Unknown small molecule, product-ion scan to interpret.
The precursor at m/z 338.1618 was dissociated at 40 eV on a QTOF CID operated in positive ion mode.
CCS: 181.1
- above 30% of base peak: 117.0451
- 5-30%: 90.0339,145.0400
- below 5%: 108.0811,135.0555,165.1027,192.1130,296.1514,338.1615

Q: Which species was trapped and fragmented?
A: [M+H]+
Q: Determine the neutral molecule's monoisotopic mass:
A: 337.1539
Q: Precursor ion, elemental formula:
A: C18H20N5O2+
Q: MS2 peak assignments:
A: 165.1027 C9H13N2O+, 145.0400 C8H5N2O+, 117.0451 C7H5N2+, 108.0811 C7H10N+, 90.0339 C6H4N+
Q: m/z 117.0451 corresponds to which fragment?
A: C7H5N2+
Q: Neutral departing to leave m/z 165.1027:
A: C9H7N3O
Q: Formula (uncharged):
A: C18H19N5O2
Q: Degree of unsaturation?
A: 12
Q: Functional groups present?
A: amide, nitrile, pyridine, pyrrolidine
Q: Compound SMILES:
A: Cc1nnc(C23CCCC2CN(C(=O)c2ncc(C#N)cc2C)C3)o1
